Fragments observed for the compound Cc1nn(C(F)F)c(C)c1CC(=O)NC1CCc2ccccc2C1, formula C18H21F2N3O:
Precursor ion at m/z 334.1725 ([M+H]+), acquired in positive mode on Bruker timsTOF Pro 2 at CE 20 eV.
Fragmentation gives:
BEGIN PEAKS
- 131.086 ... 37
- 159.074 ... 12 "C7H9F2N2+"
- 161.080 ... 3
- 184.089 ... 23 "C8H11FN3O+"
- 204.094 ... 8 "C8H12F2N3O+"
- 294.162 ... 5 "C18H20N3O+"
- 314.168 ... 56 "C18H21FN3O+"
- 334.173 ... 100 "C18H22F2N3O+"
END PEAKS
